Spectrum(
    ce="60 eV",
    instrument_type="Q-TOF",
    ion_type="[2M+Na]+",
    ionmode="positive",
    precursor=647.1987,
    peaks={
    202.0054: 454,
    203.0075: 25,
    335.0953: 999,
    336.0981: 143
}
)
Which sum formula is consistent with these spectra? C16H16N4OS
What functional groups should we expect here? urea; benzene ring; imidazole; thiazole
In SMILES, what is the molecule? O=C(NCc1cn2ccsc2n1)N1CCc2ccccc2C1
Assigned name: N-({imidazo[2,1-b][1,3]thiazol-6-yl}methyl)-1,2,3,4-tetrahydroisoquinoline-2-carboxamide
